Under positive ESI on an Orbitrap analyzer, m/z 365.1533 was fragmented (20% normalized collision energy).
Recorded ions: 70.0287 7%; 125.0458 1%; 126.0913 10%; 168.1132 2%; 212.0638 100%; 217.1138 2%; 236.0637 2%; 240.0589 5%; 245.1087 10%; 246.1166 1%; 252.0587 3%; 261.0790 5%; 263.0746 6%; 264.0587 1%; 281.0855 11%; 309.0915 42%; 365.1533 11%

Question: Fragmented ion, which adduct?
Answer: [M+H]+
Question: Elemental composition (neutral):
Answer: C18H22ClFN4O
Question: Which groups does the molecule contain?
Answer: amide; benzene ring; pyrrolidine; aryl fluoride; aryl chloride
Question: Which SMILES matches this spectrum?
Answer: CC(C)(C)n1cc(C(=O)N2CCCC2Cc2c(F)cccc2Cl)nn1
